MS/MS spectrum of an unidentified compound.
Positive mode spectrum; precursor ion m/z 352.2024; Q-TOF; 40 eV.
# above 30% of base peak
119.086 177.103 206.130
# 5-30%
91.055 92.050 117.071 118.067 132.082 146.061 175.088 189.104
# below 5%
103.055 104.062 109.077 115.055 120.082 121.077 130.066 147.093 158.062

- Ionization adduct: [M+H]+
- Elemental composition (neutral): C21H25N3O2
- Putative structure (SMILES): CCc1ccccc1CC(=O)NCC1CC(=O)N(C)C1c1cccnc1
